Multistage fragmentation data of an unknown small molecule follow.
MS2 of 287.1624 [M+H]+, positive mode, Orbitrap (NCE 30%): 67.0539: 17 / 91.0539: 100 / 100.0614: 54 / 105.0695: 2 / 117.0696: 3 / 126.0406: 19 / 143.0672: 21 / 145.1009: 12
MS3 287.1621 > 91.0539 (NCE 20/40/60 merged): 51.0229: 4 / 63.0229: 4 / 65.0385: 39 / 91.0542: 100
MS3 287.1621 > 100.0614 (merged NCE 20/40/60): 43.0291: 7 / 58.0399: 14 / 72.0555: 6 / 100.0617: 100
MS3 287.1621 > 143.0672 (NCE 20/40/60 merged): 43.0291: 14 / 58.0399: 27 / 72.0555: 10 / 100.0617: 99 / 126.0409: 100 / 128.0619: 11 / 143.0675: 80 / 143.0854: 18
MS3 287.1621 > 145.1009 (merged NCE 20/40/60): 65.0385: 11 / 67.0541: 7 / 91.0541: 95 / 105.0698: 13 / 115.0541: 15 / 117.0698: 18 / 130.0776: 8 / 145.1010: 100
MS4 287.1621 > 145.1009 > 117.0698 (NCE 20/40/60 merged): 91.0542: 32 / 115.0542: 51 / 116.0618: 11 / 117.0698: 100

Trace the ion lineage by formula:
C14H19N6O+ -(C7H12N6O)-> C7H7+
C14H19N6O+ -(C12H13NO)-> C2H6N5+
C14H19N6O+ -(C11H12)-> C3H7N6O+
C14H19N6O+ -(C3H6N6O)-> C11H13+ -(C2H4)-> C9H9+
{"formula": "C14H18N6O", "smiles": "Cn1nnc(NC(=O)NCC2CC(c3ccccc3)C2)n1"}
